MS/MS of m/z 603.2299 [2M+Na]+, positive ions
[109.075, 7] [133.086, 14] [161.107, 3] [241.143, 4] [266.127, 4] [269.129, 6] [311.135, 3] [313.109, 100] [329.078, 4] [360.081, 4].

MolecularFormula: C14H18N4OS. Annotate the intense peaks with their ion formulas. 313.109 C14H18N4NaOS+; 133.086 C7H12NNa+. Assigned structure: O=C(CCc1cccs1)N1CCC(c2nnc[nH]2)CC1. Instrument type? Bruker timsTOF Pro 2. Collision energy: 60 eV. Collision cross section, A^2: 233.0.
